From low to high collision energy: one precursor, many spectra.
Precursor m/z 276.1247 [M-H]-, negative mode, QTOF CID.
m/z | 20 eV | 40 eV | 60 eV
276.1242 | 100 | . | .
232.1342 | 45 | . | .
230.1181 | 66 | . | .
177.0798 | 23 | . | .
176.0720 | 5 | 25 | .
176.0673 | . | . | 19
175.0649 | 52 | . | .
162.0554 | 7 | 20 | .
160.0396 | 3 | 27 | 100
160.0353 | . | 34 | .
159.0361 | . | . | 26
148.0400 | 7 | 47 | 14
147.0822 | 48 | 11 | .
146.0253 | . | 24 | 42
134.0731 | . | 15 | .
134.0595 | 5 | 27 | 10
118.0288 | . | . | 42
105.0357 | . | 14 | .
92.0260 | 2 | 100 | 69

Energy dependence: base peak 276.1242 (C15H18NO4-) at low CE -> 160.0396 (C9H6NO2-) at high CE.
{"formula": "C15H19NO4", "smiles": "CC(C(=O)O)N(C)C(=O)c1ccc(OCC2CC2)cc1"}
